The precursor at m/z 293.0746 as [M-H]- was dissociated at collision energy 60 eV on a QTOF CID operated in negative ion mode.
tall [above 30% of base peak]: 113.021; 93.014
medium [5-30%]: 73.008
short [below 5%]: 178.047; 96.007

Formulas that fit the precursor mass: C14H12F2N2O3 (+0.9 ppm), C9H15F5N2OS (-2.2 ppm), C18H15O2P (+3.1 ppm); 52 CHNOPSFCl formulas within 10 ppm. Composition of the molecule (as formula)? C14H12F2N2O3. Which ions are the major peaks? 178.047 C10H6F2N-; 113.021 C6H3F2-; 93.014 C6H2F-; 73.008 C6H-. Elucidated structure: c1(F)ccc(C(=O)N(C2CC2)C2CC(=O)NC2=O)cc1F.
